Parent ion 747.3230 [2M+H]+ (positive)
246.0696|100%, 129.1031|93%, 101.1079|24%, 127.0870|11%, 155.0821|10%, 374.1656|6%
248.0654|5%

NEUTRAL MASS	373.1572
FORMULA	C18H23N5O2S
SMILES	CC(C)(c1ccccc1)c1nnc(NC(=O)N2CCCN(C)C(=O)C2)s1
NAME	4-methyl-3-oxo-N-[5-(2-phenylpropan-2-yl)-1,3,4-thiadiazol-2-yl]-1,4-diazepane-1-carboxamide
INSTRUMENT	Bruker timsTOF Pro 2
COLLISION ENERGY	60 eV
CCS	276.6
